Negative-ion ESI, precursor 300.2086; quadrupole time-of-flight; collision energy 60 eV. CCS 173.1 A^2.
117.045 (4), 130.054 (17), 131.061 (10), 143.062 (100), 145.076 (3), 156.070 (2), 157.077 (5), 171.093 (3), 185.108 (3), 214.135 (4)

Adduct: [M-H]-
Candidate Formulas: C18H27N3O (+1.5 ppm), C8H25F2N9O (+2.9 ppm), C11H24FN9 (+6.7 ppm), C15H31N3OS (-9.7 ppm); 8 CHNOPSFCl formulas within 10 ppm
Formula: C18H27N3O
Smiles: CCC(O)(CC)CN1CCCC(c2nc3ccccc3[nH]2)C1
